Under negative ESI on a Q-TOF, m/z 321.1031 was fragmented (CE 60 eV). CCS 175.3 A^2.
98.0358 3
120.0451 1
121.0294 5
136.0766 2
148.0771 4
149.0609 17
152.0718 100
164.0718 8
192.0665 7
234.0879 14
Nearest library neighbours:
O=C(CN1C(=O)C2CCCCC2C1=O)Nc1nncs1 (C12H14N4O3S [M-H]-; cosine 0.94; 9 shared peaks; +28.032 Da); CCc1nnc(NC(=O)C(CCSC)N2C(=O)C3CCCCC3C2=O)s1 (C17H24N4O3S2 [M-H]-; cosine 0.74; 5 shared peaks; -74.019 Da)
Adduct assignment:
[M-H]-
Theoretical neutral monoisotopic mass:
322.1100
Predicted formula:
C14H18N4O3S
Moieties:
amide, imide
Which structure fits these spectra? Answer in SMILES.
C1(=O)C2CCCCC2C(=O)N1CC(=O)Nc1nnc(CC)s1
